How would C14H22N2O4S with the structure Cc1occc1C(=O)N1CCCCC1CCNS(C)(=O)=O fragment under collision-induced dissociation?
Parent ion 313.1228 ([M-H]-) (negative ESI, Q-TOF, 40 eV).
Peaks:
63.9611	3
78.9729	9
78.9850	9
81.0347	22
81.0378	5
93.9965	86
123.0312	2
124.0387	5
205.1010	100
206.1190	19
CCS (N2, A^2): 173.2
